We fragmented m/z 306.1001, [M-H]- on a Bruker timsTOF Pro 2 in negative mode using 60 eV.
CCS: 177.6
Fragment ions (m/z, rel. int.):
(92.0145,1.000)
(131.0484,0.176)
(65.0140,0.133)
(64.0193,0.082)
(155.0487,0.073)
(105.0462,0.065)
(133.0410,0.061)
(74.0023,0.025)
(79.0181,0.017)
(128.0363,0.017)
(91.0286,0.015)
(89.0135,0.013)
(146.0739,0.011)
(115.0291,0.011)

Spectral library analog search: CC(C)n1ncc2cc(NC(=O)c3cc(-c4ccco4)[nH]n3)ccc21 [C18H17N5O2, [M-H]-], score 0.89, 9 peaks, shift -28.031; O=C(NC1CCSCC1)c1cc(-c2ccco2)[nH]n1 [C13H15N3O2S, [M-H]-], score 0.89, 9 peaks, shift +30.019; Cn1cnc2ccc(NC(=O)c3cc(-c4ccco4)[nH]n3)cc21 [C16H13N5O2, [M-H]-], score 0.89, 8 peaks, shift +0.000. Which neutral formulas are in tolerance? C9H18F4N3O2P (+0.3 ppm), C16H13N5O2 (+1.5 ppm), C12H18FNO7 (+2.1 ppm), C7H19ClFN5O5 (+4.9 ppm), C11H13F4N5O (+5.7 ppm); 40 CHNOPSFCl formulas within 10 ppm. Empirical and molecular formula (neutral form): C16H13N5O2. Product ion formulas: 133.0410 C7H5N2O-; 105.0462 C6H5N2-; 65.0140 C3HN2-. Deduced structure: Cn1ncc2ccc(NC(=O)c3cc(-c4ccco4)[nH]n3)cc21.
